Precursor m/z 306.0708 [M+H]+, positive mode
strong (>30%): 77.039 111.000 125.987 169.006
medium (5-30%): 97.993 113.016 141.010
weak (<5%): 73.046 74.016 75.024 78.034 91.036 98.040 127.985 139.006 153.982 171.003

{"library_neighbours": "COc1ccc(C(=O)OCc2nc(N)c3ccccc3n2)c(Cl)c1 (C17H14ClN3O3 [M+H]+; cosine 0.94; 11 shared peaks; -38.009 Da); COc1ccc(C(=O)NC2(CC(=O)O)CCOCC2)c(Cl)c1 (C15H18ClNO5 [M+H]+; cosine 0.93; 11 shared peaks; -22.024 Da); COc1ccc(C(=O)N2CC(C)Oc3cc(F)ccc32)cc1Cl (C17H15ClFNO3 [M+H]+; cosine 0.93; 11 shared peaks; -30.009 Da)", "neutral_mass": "305.0630", "candidate_formulas": "C8H12ClN7O4 (-1.3 ppm), C13H14ClF2NO3 (+1.6 ppm), C7H15ClF2N5O2P (+5.0 ppm), C8H17ClFN3O4S (+7.5 ppm), C7H17FN3O5PS (+8.1 ppm); 57 CHNOPSFCl formulas within 10 ppm", "formula": "C13H14ClF2NO3", "fragments": "169.006 C8H6ClO2+, 141.010 C7H6ClO+, 125.987 C6H3ClO+, 113.016 C6H6Cl+, 77.039 C3H6FO+", "groups": "amide; alcohol; methoxy; benzene ring; pyrrolidine; aryl chloride", "smiles": "COc1ccc(C(=O)N2CCC(O)(C(F)F)C2)c(Cl)c1", "instrument": "Bruker timsTOF Pro 2", "collision_energy": "60 eV", "ccs": "163.4"}
